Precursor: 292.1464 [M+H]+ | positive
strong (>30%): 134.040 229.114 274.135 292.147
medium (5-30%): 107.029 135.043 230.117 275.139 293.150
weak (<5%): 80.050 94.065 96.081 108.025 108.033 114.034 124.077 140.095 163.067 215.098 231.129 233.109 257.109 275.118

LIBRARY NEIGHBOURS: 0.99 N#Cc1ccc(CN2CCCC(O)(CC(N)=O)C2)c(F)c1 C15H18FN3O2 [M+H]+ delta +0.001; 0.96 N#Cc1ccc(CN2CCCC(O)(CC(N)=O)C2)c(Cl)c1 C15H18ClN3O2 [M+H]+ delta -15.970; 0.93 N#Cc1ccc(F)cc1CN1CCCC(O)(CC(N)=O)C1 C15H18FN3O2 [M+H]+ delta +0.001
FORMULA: C15H18FN3O2
FRAGMENTS: 274.135 C15H17FN3O+, 229.114 C14H14FN2+, 134.040 C8H5FN+
SMILES: N#Cc1ccc(CN2CCCC(O)(CC(N)=O)C2)cc1F
INSTRUMENT: Bruker timsTOF Pro 2
COLLISION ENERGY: 20/40/60 eV combined
CCS: 169.4
